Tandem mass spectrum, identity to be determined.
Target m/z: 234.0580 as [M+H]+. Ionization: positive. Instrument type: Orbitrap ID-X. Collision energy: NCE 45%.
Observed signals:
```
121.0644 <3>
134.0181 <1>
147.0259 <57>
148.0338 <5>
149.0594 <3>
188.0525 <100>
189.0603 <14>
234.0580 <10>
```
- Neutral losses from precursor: CH2O2 (formic acid (or H2O + CO)) to 188.0525
- Determine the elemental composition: C12H11NO2S
- SMILES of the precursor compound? c1cc(CC(=O)O)ccc1-c1csc(C)n1
